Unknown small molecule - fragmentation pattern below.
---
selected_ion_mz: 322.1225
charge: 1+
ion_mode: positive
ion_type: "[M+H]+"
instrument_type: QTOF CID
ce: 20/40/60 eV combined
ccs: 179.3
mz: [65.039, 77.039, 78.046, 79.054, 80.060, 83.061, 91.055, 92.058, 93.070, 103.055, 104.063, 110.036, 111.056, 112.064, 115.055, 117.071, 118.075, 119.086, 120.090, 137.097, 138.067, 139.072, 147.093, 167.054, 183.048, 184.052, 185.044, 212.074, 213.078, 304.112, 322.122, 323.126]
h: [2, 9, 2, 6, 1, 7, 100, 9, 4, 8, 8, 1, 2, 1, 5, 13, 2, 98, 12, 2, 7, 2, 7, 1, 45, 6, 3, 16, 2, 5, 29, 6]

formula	C15H19N3O3S
groups	sulfonamide, benzene ring
smiles	o1nc(C2CC2)nc1CNS(=O)(=O)c1cccc(C(C)C)c1
